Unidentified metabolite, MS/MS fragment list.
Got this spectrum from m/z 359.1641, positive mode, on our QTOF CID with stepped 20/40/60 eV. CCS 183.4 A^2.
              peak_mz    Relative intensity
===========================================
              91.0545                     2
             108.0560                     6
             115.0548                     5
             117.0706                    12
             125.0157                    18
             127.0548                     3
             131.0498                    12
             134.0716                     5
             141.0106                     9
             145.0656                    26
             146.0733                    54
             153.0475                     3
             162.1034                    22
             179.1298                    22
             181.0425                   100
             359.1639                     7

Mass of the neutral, [M+H]+ basis: 359.1641 - 1.0073 = 358.1568 Da
My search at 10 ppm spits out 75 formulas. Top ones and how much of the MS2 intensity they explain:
C15H24FN4O3P -0.5 ppm, 100%
C14H20F2N6O3 +0.9 ppm, 100%
C19H23ClN4O +2.2 ppm, 100%
C18H23N4O2P +2.7 ppm, 100%
C17H19FN6O2 +4.1 ppm, 99%
C19H23ClN4O and C14H20F2N6O3 tie on the fragments. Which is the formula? C19H23ClN4O (+2.2 ppm, RDBE 10).
Proposed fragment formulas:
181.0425 C10H10ClO+, loss of C9H14N4
179.1298 C9H15N4+, loss of C10H9ClO
162.1034 C9H12N3+, loss of C10H12ClNO
145.0656 C10H9O+, loss of C9H15ClN4
125.0157 C7H6Cl+, loss of C12H18N4O; chlorobenzyl
Matched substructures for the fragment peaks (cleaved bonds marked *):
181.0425 *C1CCCOc2c(Cl)cccc21
179.1298 *NC1CCN(c2ncccn2)CC1
162.1034 *C1CCN(c2ncccn2)CC1
145.0656 *c1cccc2c1OCCCC2*
Answer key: N-(9-chloro-2,3,4,5-tetrahydro-1-benzoxepin-5-yl)-1-(pyrimidin-2-yl)piperidin-4-amine (C19H23ClN4O); SMILES c12c(Cl)cccc1C(NC1CCN(c3ncccn3)CC1)CCCO2
